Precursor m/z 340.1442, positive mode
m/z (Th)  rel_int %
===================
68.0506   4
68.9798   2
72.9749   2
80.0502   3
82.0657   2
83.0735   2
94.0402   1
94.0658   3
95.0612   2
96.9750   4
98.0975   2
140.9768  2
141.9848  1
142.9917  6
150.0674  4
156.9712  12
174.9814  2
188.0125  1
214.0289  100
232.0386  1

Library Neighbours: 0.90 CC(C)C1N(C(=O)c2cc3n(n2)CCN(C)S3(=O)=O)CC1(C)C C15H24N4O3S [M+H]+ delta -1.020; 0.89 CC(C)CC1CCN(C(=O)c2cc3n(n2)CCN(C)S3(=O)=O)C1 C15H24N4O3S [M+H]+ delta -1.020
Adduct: [M+H]+
Candidate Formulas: C14H21N5O3S (+1.2 ppm), C11H19F2N5O5 (+4.4 ppm), C8H21ClF3N7O2 (-8.3 ppm), C17H23FNO3P (-8.9 ppm); 49 CHNOPSFCl formulas within 10 ppm
Formula: C14H21N5O3S
Smiles: CN(C)C1C2CN(C(=O)c3cc4n(n3)CCN(C)S4(=O)=O)CC21
Instrument: Bruker timsTOF Pro 2
Collision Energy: 60 eV
Ccs: 210.7
